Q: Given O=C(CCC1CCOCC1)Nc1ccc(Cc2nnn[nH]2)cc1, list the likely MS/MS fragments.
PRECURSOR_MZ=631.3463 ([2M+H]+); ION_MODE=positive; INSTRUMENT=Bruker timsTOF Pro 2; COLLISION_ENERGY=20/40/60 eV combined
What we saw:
{"mz": [316.1780,176.0940,106.0661,141.0915,95.0864,246.1491,288.1711,123.0810,631.3461], "I": [100,50,15,9,8,6,3,3,2], "annotation": ["C16H22N5O2+","C8H10N5+","C7H8N+","C8H13O2+","C7H11+","C15H20NO2+","","C8H11O+",""]}
